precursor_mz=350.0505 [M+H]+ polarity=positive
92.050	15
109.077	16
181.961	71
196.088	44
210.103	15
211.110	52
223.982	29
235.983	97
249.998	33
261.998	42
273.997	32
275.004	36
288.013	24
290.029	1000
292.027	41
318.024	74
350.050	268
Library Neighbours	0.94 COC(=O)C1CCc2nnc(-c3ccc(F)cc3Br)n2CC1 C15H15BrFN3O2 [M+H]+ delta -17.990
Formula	C15H16BrN3O2
Smiles	c1cc(Br)cc(-c2nnc3n2CCC(C(=O)OC)CC3)c1
Name	methyl 3-(3-bromophenyl)-5H,6H,7H,8H,9H-[1,2,4]triazolo[4,3-a]azepine-7-carboxylate
Instrument	Bruker timsTOF Pro 2
Collision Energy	40 eV
Ccs	173.5
